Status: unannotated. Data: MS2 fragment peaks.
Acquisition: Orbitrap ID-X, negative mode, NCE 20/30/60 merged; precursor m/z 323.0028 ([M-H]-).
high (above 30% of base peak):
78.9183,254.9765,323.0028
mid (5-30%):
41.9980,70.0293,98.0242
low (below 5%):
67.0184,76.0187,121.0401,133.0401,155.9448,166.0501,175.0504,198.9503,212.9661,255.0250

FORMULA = C13H13BrN2O3
SMILES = CC(O)(CNC(=O)c1cncc(Br)c1)c1ccco1
